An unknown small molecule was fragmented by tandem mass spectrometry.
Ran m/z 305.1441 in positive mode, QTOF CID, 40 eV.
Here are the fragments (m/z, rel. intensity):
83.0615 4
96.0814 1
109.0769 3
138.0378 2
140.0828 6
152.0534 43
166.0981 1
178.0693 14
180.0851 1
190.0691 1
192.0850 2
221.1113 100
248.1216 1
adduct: [M+H]+
formula: C15H20N4OS
smiles: Cc1nonc1CN1CCCC(c2nc3c(s2)CCC3)C1
name: 3-{4H,5H,6H-cyclopenta[d][1,3]thiazol-2-yl}-1-[(4-methyl-1,2,5-oxadiazol-3-yl)methyl]piperidine
